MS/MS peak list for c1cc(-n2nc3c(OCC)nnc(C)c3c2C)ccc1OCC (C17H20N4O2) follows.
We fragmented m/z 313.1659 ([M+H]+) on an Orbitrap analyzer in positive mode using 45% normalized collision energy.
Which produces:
TALL (> 30 %):
257.1029 [C13H13N4O2+], 285.1344 [C15H17N4O2+]
MEDIUM (5–30 %):
212.0818, 256.0951 [C13H12N4O2+], 313.1651 [C17H21N4O2+]
